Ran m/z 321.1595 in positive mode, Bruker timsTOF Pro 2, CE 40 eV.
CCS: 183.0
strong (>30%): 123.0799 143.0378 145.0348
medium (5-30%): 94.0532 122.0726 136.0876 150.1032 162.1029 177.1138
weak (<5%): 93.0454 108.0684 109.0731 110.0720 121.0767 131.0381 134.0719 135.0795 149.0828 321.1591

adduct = [M+H]+
formula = C15H21ClN6
smiles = Cc1nccc(N2CCN(Cc3c(Cl)c(C)nn3C)CC2)n1
